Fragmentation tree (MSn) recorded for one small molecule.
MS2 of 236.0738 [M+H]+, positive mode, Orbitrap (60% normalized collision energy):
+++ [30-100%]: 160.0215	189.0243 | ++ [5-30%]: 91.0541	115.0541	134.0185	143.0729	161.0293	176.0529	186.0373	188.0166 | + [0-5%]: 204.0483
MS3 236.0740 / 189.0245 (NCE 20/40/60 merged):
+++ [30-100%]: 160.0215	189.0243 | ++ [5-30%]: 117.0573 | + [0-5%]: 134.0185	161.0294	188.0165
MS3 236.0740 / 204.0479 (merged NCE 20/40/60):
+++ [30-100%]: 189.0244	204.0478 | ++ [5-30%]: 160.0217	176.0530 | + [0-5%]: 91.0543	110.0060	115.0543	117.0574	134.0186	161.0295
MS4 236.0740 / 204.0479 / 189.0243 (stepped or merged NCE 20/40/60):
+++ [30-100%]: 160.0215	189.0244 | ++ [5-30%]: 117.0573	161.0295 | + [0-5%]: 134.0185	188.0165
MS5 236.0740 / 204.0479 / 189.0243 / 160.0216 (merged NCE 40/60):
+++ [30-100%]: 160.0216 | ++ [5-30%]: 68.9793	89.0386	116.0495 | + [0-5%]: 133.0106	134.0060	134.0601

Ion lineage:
C12H14NO2S+, minus C2H7O gives C10H7NOS+
C12H14NO2S+, minus CH4O gives C11H10NOS+, minus CH3 gives C10H7NOS+, minus CHO gives C9H6NS+
- Which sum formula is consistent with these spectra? C12H13NO2S
- Report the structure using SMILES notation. COC(=O)c1sccc1-n1c(C)ccc1C
